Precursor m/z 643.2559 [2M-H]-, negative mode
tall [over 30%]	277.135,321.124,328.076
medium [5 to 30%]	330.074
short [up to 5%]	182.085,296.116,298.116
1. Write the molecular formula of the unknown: C19H18N2O3
2. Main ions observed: 321.124 C19H17N2O3-; 277.135 C18H17N2O-
3. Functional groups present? carboxylic acid, amide, benzene ring, indole
4. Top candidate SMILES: C(C)(C)(C(=O)O)c1ccc(NC(=O)c2ccc3[nH]ccc3c2)cc1
5. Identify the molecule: 2-[4-(1H-indole-5-amido)phenyl]-2-methylpropanoic acid
6. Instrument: Bruker timsTOF Pro 2
7. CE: 20 eV
8. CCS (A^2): 210.5
